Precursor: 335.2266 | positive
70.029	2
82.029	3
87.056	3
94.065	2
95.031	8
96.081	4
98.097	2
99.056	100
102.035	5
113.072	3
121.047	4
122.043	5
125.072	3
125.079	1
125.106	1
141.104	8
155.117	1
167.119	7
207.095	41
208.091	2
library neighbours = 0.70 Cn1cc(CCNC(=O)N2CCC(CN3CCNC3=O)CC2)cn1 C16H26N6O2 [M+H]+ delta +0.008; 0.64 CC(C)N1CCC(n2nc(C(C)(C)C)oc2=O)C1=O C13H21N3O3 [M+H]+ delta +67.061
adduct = [M+H]+
formula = C15H28F2N4O2
name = 3-(2,2-difluoroethoxy)-N-[2-(3,3,4-trimethylpiperazin-1-yl)ethyl]azetidine-1-carboxamide
smiles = CN1CCN(CCNC(=O)N2CC(OCC(F)F)C2)CC1(C)C
instrument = Bruker timsTOF Pro 2
collision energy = 60 eV
